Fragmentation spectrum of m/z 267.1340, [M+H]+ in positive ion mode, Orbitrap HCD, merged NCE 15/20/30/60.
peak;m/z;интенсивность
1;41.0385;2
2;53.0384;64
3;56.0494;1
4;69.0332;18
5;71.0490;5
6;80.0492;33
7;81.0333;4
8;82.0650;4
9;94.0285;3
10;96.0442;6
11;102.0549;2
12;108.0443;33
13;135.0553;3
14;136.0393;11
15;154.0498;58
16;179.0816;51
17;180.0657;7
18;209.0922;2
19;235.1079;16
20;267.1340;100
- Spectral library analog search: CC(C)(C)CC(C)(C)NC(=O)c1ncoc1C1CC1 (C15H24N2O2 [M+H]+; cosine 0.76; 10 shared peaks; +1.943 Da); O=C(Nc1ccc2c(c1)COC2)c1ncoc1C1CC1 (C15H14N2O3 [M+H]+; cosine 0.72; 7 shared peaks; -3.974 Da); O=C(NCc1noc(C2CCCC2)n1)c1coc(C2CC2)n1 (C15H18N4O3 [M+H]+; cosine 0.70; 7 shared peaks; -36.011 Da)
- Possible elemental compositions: C13H18N2O4 (+0.2 ppm), C10H19FN2O5 (-4.0 ppm), C14H14N6 (-4.8 ppm); 7 CHNOPSFCl formulas within 5 ppm
- Proposed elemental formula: C13H18N2O4
- Assign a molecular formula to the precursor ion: C13H19N2O4+
- Main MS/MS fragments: 179.0816 C9H11N2O2+, 108.0443 C6H6NO+, 80.0492 C5H6N+, 69.0332 C4H5O+, 53.0384 C4H5+
- Structural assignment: COCC1CN(C(=O)c2ncoc2C2CC2)CCO1
